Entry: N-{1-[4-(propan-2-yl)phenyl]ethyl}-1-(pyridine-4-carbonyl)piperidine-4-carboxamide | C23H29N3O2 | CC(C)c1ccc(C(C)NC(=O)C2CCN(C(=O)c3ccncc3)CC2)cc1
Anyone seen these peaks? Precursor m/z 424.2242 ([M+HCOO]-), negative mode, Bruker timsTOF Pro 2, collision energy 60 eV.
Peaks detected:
- Moderate (5-30%): 110.059 [C6H8NO-], 124.076 [C7H10NO-], 147.056 [C8H7N2O-], 147.081
- Major (>30%): 78.035 [C5H4N-], 121.041 [C6H5N2O-]
